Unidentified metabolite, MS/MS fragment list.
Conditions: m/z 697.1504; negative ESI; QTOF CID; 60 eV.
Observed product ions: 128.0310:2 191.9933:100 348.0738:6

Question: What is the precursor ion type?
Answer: [2M-H]-
Question: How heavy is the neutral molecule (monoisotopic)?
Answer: 349.0796
Question: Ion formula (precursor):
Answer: C28H33F4N2O10S2-
Question: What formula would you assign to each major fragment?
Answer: 191.9933 C6H4F2NO2S-
Question: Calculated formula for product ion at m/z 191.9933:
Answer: C6H4F2NO2S-
Question: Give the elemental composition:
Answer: C14H17F2NO5S
Question: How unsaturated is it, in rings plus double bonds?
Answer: 6
Question: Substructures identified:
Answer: carboxylic acid; sulfonamide; benzene ring; aryl fluoride
Question: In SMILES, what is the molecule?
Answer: O=C(O)C(CNS(=O)(=O)c1ccc(F)c(F)c1)C1CCOCC1
Question: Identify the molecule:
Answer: 3-(3,4-difluorobenzenesulfonamido)-2-(oxan-4-yl)propanoic acid
